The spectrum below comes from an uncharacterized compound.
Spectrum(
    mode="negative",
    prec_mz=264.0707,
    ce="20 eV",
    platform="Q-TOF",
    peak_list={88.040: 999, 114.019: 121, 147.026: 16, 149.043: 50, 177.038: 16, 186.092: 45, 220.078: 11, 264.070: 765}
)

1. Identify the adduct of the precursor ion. [M-H]-
2. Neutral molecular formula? C13H15NO3S
3. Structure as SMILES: CC(NC(=O)C1SCCc2ccccc21)C(=O)O
